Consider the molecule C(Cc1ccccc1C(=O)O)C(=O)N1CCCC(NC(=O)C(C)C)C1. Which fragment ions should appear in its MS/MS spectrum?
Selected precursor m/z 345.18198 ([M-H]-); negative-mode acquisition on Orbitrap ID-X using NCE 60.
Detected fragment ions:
Major [>30%]: 169.13386 [C9H17N2O-] 167.11821 [C9H15N2O-] 86.06052 [C4H8NO-]
Moderate [5-30%]: 131.04954 [C9H7O-] 41.99804 [CNO-]
Minor [<5%]: 164.05125 100.07671 [C5H10NO-] 92.05008 [C6H6N-]
